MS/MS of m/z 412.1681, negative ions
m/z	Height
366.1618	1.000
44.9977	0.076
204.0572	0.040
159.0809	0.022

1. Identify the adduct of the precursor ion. [M+HCOO]-
2. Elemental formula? C21H22FN3O2
3. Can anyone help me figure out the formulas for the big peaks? 366.1618 C21H21FN3O2-
4. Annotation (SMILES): c1cccc(C2(C(=O)NCc3nc4cc(F)ccc4n3C)CCOCC2)c1
5. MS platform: Orbitrap ID-X
6. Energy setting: NCE 20%
